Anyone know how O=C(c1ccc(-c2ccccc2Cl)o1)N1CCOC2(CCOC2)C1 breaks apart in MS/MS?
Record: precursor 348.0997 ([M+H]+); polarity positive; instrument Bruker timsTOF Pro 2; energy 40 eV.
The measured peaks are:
205.006=100 | 149.016=45 | 83.050=13 | 249.032=5
